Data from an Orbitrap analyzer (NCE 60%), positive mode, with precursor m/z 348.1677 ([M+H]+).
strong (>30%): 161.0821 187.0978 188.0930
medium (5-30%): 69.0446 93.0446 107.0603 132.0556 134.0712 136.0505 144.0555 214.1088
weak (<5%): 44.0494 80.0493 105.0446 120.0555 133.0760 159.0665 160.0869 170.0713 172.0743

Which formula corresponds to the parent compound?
C17H17N9
What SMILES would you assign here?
c1cnn(-c2cc(N3CCN(c4nccn5nccc45)CC3)ncn2)c1
